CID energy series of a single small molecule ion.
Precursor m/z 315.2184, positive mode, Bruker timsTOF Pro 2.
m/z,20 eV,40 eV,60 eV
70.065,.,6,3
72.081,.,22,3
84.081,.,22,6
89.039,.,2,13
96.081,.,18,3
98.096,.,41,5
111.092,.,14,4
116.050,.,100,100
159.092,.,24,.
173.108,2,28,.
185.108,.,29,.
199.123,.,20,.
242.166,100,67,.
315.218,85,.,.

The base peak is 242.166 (C15H20N3+) when the collision energy is low and 116.050 (C8H6N+) when it is high.
adduct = [M+H]+
fragments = 242.166 C15H20N3+, 199.123 C13H15N2+, 185.108 C12H13N2+, 173.108 C11H13N2+, 159.092 C10H11N2+, 116.050 C8H6N+, 111.092 C6H11N2+, 98.096 C6H12N+
formula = C18H26N4O
name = 2-{4-[(4-cyanophenyl)methyl]-1,4-diazepan-1-yl}-N,N-dimethylpropanamide
smiles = CC(C(=O)N(C)C)N1CCCN(Cc2ccc(C#N)cc2)CC1
